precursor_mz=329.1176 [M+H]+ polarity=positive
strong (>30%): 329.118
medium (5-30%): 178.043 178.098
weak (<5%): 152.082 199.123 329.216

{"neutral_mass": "328.1106", "formula": "C15H16N6OS", "fragments": "178.098 C9H12N3O+; 178.043 C8H8N3S+; 152.082 C7H10N3O+", "smiles": "c12ccsc1c(N1CCN(c3nccc(OC)n3)CC1)ncn2", "instrument": "Orbitrap ID-X", "collision_energy": "NCE 20"}
